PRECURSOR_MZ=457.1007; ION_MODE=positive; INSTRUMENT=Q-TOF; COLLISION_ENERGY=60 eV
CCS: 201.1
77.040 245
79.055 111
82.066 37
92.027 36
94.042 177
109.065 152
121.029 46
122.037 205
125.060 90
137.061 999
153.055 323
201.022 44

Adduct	[M+H]+
Neutral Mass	456.0922
Formula	C20H22ClFN2O5S
Precursor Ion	C20H23ClFN2O5S+
Name	N-(5-chloro-2-fluorophenyl)-1-(3,4-dimethoxybenzenesulfonyl)piperidine-4-carboxamide
Smiles	COc1ccc(S(=O)(=O)N2CCC(C(=O)Nc3cc(Cl)ccc3F)CC2)cc1OC
